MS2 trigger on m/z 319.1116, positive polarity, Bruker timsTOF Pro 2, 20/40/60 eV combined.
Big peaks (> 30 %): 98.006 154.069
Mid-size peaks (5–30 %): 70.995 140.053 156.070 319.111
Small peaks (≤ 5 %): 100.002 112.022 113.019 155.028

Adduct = [M+H]+
Neutral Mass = 318.1038
Formula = C16H18N2O3S
Precursor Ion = C16H19N2O3S+
Fragments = 154.069 C8H12NS+; 140.053 C7H10NS+; 98.006 C4H4NS+
Groups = lactam, benzene ring, thiazole
Smiles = c1ccc2c(c1OCc1csc(C(C)(C)C)n1)NC(=O)CO2
